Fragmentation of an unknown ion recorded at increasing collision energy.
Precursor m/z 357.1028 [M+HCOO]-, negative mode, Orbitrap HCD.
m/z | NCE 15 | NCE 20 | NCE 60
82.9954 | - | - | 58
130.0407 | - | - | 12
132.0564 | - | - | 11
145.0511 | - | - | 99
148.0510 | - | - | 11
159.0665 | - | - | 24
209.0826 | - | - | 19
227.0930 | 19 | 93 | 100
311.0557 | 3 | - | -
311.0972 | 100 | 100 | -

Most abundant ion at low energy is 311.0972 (C16H15N4OS-); at high energy it is 227.0930 (C12H11N4O-).
Neutral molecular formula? C16H16N4OS
Annotated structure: OC(CNc1ncnc2ncccc12)(c1cccs1)C1CC1
